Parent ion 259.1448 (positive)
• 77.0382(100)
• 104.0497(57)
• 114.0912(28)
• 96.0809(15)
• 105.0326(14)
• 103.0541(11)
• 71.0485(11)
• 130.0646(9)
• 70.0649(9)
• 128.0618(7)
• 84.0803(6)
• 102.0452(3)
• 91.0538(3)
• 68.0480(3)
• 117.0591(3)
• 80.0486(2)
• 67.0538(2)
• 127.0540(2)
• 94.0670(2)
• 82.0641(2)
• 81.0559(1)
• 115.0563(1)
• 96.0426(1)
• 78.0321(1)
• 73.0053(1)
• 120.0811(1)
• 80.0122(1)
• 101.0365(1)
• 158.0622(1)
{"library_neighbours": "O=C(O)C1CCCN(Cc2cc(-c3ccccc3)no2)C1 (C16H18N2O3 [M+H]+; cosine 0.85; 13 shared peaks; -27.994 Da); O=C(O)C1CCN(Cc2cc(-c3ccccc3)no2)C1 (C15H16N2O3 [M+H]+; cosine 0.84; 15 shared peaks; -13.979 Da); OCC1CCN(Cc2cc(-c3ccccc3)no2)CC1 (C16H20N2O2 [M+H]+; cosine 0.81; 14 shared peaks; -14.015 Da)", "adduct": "[M+H]+", "formula": "C15H18N2O2", "rdbe": "8", "name": "1-[(3-phenyl-1,2-oxazol-5-yl)methyl]piperidin-4-ol", "smiles": "OC1CCN(Cc2cc(-c3ccccc3)no2)CC1", "instrument": "Bruker timsTOF Pro 2", "collision_energy": "60 eV", "ccs": "166.7"}
